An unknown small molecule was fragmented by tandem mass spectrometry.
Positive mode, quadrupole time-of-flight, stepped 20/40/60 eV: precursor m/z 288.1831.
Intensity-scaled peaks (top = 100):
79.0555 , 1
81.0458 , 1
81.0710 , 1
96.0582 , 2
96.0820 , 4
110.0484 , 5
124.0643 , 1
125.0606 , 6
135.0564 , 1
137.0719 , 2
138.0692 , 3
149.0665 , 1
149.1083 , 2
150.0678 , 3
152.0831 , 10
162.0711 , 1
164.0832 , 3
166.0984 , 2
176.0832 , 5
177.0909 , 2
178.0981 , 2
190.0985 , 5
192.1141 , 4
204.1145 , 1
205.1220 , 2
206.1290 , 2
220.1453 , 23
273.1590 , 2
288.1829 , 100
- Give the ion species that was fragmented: [M+H]+
- Monoisotopic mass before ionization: 287.1746
- What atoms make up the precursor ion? C15H22N5O+
- Fragment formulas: 220.1453 C12H18N3O+, 152.0831 C7H10N3O+, 125.0606 C5H7N3O+
- State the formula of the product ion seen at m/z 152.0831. C7H10N3O+
- Which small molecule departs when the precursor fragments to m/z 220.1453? C3H4N2
- MolecularFormula: C15H21N5O
- Ring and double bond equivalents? 8
- functional_groups: methoxy; aniline nitrogen; piperidine; pyrazole; pyrimidine
- Suggested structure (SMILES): COc1c(C)ncnc1N1CCC(Cn2cccn2)CC1
